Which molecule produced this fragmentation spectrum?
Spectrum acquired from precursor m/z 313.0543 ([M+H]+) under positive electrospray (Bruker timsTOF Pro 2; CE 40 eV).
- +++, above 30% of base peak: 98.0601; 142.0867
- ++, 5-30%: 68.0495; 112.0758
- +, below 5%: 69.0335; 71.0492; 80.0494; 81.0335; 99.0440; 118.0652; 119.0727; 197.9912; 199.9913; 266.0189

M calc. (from [M+H]+): 313.0543 - 1.0073 = 312.0470 Da
The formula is C13H17BrN2O2 (-1.0 ppm, RDBE 6).
Which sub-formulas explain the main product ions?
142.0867 C7H12NO2+, loss of C6H6BrN
112.0758 C6H10NO+, loss of C7H8BrNO
98.0601 C5H8NO+, loss of C8H10BrNO
69.0335 C4H5O+, loss of C9H13BrN2O
68.0495 C4H6N+, loss of C9H12BrNO2
Fragmentation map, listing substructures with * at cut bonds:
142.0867 *CCNC(=O)C1CCOC1
69.0335 *C1CCOC1
Note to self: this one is O=C(NCCNc1cccc(Br)c1)C1CCOC1, C13H17BrN2O2.
